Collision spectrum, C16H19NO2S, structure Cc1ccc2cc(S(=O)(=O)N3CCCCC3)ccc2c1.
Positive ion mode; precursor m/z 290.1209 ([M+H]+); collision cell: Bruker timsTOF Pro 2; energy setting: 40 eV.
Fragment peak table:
84.081 14 C5H10N+
115.055 14
141.071 100 C11H9+
